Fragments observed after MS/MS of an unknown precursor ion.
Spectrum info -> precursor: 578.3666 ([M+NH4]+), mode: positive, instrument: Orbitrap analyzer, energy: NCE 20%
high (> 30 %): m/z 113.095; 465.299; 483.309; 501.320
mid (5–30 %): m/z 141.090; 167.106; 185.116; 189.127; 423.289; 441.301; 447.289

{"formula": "C32H48O8", "name": "Dihydrocucurbitacin b", "smiles": "CC(=O)OC(C)(C)CCC(=O)C(C)(O)C1C(O)CC2(C)C3CC=C4C(CC(O)C(=O)C4(C)C)C3(C)C(=O)CC12C", "main_family": "Cucurbitaceae"}
